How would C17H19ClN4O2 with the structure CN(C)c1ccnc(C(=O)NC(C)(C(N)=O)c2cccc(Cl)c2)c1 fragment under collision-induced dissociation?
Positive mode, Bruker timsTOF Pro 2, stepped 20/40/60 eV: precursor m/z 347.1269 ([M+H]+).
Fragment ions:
peak,m/z,I
1,94.0655,5
2,106.0529,8
3,121.0767,100
4,149.0717,7
5,302.1058,62
6,330.1006,4
7,347.1268,8
CCS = 185.7
